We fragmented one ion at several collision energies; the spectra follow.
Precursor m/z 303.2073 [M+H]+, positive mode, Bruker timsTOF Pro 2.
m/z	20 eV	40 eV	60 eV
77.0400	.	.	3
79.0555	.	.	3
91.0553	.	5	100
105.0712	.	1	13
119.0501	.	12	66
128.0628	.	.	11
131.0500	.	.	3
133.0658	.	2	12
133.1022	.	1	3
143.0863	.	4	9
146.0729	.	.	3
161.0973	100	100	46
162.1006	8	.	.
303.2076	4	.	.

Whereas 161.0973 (C11H13O+) is the most intense fragment under gentle conditions, 91.0553 (C7H7+) prevails under harsh ones.
1. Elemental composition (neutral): C18H26N2O2
2. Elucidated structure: CC(=O)NC1CCN(Cc2ccc3c(c2)CC(C)(C)O3)CC1
